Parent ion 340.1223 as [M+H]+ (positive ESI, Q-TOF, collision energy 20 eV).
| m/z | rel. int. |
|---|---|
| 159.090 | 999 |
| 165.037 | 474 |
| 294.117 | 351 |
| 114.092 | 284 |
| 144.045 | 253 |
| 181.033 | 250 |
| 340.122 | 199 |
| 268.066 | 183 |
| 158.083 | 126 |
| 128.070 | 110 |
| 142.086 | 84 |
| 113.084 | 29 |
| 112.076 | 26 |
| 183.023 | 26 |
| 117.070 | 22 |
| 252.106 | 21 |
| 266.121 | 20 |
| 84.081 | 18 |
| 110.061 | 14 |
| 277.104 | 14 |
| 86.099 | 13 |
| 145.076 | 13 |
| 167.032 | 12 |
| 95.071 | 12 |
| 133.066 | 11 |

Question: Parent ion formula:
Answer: C16H22NO5S+
Question: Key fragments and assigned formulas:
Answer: 294.117 C15H20NO3S+; 165.037 C9H9OS+; 159.090 C7H13NO3+
Question: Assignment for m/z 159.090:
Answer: C7H13NO3+
Question: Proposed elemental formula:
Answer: C16H21NO5S
Question: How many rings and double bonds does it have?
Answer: 7
Question: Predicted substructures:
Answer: carboxylic acid, sulfonamide, benzene ring, morpholine
Question: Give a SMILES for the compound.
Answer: CC1(C)CN(S(=O)(=O)c2ccc(C3CC3)cc2)C(C(=O)O)CO1
